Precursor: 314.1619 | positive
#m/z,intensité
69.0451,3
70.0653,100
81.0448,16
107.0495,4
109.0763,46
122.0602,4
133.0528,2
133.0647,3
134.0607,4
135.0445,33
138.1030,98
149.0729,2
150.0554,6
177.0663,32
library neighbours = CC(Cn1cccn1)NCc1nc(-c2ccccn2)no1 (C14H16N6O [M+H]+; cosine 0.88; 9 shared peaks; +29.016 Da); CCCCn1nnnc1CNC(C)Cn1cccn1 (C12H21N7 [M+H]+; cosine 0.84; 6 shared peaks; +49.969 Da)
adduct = [M+H]+
candidate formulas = C16H19N5O2 (+2.4 ppm), C10H21F2N5O4 (-4.9 ppm), C11H19F4N5O (+6.5 ppm), C9H24FN7S2 (+8.8 ppm); 28 CHNOPSFCl formulas within 10 ppm
formula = C16H19N5O2
precursor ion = C16H20N5O2+
fragments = 177.0663 C9H9N2O2+; 138.1030 C7H12N3+; 109.0763 C6H9N2+; 81.0448 C4H5N2+; 70.0653 C4H8N+
smiles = COc1ccc(-c2nnc(CNC(C)Cn3cccn3)o2)cc1
instrument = Bruker timsTOF Pro 2
collision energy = 40 eV
ccs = 176.3
